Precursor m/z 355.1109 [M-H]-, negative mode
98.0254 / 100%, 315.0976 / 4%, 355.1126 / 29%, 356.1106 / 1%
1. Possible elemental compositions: C14H20F4N2O2S (0.0 ppm), C16H18F2N2O5 (-0.6 ppm), C15H24F3O2PS (-1.4 ppm), C11H21F5N2O3S (-3.2 ppm), C13H19F3N2O6 (-3.8 ppm); 98 CHNOPSFCl formulas within 10 ppm
2. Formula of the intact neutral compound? C16H18F2N2O5
3. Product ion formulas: 315.0976 C16H15N2O5-
4. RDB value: 8
5. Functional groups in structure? amide, imide, methoxy, benzene ring
6. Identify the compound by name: N-{[4-(difluoromethoxy)-3-methoxyphenyl]methyl}-3-(2,5-dioxopyrrolidin-1-yl)propanamide
7. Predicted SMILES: O=C1CCC(=O)N1CCC(=O)NCc1ccc(OC(F)F)c(OC)c1
8. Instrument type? Bruker timsTOF Pro 2
9. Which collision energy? stepped 20/40/60 eV
10. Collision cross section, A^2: 178.5
